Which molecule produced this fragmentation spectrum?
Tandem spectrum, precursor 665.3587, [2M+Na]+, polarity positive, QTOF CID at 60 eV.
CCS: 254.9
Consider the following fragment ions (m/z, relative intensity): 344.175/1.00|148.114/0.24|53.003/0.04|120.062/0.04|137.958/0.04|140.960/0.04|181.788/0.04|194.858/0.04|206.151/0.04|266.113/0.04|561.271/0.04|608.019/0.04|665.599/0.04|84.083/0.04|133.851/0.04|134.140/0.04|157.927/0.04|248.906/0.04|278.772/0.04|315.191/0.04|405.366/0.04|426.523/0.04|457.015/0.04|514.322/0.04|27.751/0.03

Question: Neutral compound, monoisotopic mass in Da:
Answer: 321.1841
Question: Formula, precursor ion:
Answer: C40H46N6NaO2+
Question: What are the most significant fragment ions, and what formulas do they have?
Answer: 148.114 C10H14N+
Question: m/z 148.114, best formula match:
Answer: C10H14N+
Question: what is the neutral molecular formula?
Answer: C20H23N3O
Question: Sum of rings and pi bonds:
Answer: 11
Question: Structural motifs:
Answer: aniline nitrogen; benzene ring; pyridine; pyrimidine
Question: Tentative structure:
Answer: CN(Cc1cc(=O)n2ccccc2n1)c1ccc(C(C)(C)C)cc1
Question: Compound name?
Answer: 2-{[(4-tert-butylphenyl)(methyl)amino]methyl}-4H-pyrido[1,2-a]pyrimidin-4-one
